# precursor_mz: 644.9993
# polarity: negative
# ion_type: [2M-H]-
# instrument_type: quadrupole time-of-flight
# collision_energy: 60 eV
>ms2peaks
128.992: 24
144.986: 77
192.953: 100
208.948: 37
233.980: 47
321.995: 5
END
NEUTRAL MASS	323.0030
FORMULA	C11H11ClFNO5S
FRAGMENTS	233.980 C8H6ClFNO2S-, 192.953 C6H3ClFO2S-, 128.992 C6H3ClF-
SMILES	O1CCN(S(=O)(=O)c2ccc(F)c(Cl)c2)C(C(=O)O)C1
